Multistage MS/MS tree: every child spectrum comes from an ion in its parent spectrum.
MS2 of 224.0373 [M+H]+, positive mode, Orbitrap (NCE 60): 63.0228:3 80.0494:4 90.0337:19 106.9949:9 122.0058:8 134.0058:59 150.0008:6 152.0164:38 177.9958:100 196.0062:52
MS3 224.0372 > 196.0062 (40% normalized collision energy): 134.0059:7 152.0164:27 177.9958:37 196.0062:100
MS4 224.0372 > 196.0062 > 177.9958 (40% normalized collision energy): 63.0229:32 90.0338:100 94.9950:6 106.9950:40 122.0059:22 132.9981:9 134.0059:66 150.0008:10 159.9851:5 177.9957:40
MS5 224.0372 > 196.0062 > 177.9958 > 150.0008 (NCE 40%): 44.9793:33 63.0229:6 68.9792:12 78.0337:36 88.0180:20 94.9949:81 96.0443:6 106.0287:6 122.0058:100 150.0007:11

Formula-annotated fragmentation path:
C10H10NO3S+ -(C2H4)-> C8H6NO3S+ -(H2O)-> C8H4NO2S+ -(CO)-> C7H4NOS+
What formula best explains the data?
C10H9NO3S
Top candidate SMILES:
C(=O)(O)c1cc2c(OCC)ccnc2s1
